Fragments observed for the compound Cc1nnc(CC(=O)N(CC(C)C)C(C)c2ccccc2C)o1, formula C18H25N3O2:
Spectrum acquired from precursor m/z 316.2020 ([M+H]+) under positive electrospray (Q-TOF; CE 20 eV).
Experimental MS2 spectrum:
Major: 198.1244 [C9H16N3O2+],119.0862 [C9H11+]. Moderate: 124.0509 [C5H6N3O+]. Minor: 91.0548 [C7H7+].
CCS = 259.9
